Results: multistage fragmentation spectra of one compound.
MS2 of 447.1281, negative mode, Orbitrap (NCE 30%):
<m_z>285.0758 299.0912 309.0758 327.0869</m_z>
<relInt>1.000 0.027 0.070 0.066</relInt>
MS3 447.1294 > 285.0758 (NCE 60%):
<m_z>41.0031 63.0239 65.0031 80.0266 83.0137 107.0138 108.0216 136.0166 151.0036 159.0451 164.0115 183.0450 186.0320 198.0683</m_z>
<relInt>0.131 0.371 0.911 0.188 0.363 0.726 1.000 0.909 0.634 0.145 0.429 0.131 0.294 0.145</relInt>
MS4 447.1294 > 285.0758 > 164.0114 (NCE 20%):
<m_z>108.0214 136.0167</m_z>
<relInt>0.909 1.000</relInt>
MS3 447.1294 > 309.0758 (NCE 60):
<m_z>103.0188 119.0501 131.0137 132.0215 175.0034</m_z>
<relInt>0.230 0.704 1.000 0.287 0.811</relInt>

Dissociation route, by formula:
C22H23O10- -(C6H10O5)-> C16H13O5- -(C8H9O)-> C8H4O4-
C22H23O10- -(C4H10O5)-> C18H13O5-
- What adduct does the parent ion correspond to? [M-H]-
- Candidate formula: C22H24O10
- Structural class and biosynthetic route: Shikimates and Phenylpropanoids / Flavonoids / Flavanones
- Give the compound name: Isosakuranin
- Structure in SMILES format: Oc1cc(OC2OC(CO)C(O)C(O)C2O)cc2c1C(=O)CC(c1ccc(OC)cc1)O2
